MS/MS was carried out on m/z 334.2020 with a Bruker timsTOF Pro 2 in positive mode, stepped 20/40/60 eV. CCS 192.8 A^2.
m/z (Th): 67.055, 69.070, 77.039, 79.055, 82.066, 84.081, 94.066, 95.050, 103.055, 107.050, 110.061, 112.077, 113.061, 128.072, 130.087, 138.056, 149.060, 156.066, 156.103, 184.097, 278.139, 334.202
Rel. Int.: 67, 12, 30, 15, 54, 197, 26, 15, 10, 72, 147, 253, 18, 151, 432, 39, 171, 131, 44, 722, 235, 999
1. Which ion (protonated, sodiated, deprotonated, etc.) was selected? [M+H]+
2. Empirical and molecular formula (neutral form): C19H27NO4
3. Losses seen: C4H8 (butene) to 278.139
4. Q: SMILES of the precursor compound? CC(C)(C)c1ccc(OCCC(=O)N2CCC(C(=O)O)CC2)cc1
5. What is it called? 1-[3-(4-tert-butylphenoxy)propanoyl]piperidine-4-carboxylic acid
